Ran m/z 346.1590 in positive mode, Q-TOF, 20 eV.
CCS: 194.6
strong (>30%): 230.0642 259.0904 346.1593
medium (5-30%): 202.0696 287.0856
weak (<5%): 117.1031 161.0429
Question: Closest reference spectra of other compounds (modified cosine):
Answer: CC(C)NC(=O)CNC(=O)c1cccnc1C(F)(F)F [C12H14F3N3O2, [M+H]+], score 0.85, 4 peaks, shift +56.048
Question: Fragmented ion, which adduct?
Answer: [M+H]+
Question: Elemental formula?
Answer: C18H23N3O2S
Question: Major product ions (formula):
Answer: 287.0856 C15H15N2O2S+, 259.0904 C14H15N2OS+, 230.0642 C13H12NOS+, 202.0696 C12H12NS+, 117.1031 C5H13N2O+
Question: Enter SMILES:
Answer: Cc1ccc(-c2nc(C)sc2CC(=O)NCC(=O)NC(C)C)cc1
